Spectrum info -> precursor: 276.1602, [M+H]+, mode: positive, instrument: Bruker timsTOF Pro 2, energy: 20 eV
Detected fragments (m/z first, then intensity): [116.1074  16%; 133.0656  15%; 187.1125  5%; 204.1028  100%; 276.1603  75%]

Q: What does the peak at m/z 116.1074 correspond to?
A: C6H14NO+
Q: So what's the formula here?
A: C16H21NO3
Q: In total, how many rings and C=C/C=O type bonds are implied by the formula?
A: 7
Q: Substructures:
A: amide, benzene ring, morpholine
Q: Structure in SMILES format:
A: CC1(C)COCCN1C(=O)Cc1ccc2c(c1)CCO2
Q: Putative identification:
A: 2-(2,3-dihydro-1-benzofuran-5-yl)-1-(3,3-dimethylmorpholin-4-yl)ethan-1-one
